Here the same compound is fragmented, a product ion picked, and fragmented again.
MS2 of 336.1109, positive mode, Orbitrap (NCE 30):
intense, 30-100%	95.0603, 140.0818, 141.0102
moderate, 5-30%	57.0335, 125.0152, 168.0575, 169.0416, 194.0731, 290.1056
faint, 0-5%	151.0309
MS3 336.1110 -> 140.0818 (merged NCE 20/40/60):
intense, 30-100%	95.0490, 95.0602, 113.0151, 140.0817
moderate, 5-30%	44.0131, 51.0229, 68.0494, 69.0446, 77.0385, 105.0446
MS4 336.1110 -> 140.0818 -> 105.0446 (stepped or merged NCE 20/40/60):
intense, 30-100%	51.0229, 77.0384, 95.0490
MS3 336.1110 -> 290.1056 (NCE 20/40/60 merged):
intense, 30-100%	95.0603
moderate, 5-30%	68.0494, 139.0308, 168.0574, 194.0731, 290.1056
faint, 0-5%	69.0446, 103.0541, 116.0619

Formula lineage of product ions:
C16H19ClN3O3+ -(C10H9ClO2)-> C6H10N3O+ -(H5NO)-> C6H5N2+
C16H19ClN3O3+ -(CH2O2)-> C15H17ClN3O+
1. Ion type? [M+H]+
2. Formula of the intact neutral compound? C16H18ClN3O3
3. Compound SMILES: CCC(NC(=O)C(C)n1cccn1)(C(=O)O)c1ccc(Cl)cc1
